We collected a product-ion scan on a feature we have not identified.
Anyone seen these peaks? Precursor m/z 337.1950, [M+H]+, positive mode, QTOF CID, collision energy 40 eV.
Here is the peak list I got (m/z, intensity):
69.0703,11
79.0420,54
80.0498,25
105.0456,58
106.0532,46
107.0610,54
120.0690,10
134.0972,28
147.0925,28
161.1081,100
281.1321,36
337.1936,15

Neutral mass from [M+H]+: 337.1950 - 1.0073 = 336.1877 Da.
Of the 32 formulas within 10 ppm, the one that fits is C18H28N2O2S (+1.7 ppm, RDBE 6).
Annotated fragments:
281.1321 C14H21N2O2S+, loss of C4H8
161.1081 C10H13N2+, loss of C8H16O2S
147.0925 C9H11N2+, loss of C9H18O2S
107.0610 C6H7N2+, loss of C12H22O2S
106.0532 C6H6N2+, loss of C12H23O2S
105.0456 C6H5N2+, loss of C12H24O2S
79.0420 C5H5N+, loss of C13H24NO2S
Assign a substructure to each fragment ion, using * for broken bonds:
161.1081 *N1CC(C)(C)C1c1ccncc1
79.0420 *c1ccncc1
The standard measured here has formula C18H28N2O2S and structure CC1(CS(=O)(=O)N2CC(C)(C)C2c2ccncc2)CCCCC1.
Configuration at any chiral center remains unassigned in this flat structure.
